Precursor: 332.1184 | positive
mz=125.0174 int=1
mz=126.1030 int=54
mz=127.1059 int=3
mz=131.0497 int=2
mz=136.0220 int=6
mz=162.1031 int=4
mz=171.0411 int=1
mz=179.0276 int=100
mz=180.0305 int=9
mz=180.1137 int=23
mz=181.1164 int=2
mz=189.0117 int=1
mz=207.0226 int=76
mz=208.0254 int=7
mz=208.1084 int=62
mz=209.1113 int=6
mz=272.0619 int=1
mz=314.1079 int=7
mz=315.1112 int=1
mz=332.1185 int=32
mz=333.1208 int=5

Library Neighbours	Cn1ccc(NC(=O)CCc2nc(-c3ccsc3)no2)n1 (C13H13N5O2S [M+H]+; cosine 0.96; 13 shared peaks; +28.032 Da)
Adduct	[M+H]+
Candidate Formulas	C15H17N5O2S (+2.5 ppm), C9H20Cl2FN7O (+6.3 ppm), C16H18N3O3P (+7.7 ppm), C19H19ClFNO (-8.4 ppm), C11H21Cl2F2N5 (-9.3 ppm); 61 CHNOPSFCl formulas within 10 ppm
Formula	C15H17N5O2S
Smiles	CCCc1cc(NC(=O)CCc2nc(-c3ccsc3)no2)n[nH]1
Instrument	Bruker timsTOF Pro 2
Collision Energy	20 eV
Ccs	181.3
